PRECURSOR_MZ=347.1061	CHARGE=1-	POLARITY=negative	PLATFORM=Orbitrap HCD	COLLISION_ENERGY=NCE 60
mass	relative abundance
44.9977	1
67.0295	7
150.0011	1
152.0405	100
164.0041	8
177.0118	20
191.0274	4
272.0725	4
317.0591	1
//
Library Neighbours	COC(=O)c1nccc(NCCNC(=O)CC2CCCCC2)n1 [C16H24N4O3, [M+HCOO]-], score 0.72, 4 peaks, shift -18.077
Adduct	[M-H]-
Candidate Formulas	C9H24N4O6S2 (-1.0 ppm), C17H20N2O4S (-2.9 ppm), C13H13F5N6 (+3.4 ppm), C12H23F2O7P (-4.5 ppm); 46 CHNOPSFCl formulas within 5 ppm
Formula	C17H20N2O4S
Precursor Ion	C17H19N2O4S-
Fragments	272.0725 C15H14NO2S-, 164.0041 C7H4N2OS-, 152.0405 C7H8N2S-
Smiles	COc1cc(C(=O)Nc2nc3c(s2)CCCC3)cc(OC)c1OC
Name	3,4,5-trimethoxy-N-(4,5,6,7-tetrahydro-1,3-benzothiazol-2-yl)benzamide
